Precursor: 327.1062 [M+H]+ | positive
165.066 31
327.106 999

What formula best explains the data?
C14H13F3N4O2
Which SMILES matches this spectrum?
c1c(C(=O)NCc2ccnc(OC)c2)nc(C)nc1C(F)(F)F
Instrument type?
Orbitrap ID-X
Which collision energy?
NCE 20
